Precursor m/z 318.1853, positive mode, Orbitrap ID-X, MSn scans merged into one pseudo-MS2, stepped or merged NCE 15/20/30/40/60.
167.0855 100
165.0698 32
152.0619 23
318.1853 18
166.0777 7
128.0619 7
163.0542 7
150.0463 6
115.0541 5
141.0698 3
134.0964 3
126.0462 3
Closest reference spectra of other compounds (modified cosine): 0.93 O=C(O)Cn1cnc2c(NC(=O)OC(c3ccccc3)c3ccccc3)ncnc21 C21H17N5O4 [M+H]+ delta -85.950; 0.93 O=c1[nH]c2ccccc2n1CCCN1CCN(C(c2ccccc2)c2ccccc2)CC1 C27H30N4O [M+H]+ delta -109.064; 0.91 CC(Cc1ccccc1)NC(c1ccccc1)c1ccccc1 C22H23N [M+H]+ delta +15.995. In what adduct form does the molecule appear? [M+H]+. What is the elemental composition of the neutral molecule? C22H23NO. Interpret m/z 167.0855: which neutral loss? C9H13NO. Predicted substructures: alcohol, secondary amine, benzene ring. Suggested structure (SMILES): CC(NCc1ccc(-c2ccccc2)cc1)C(O)c1ccccc1.
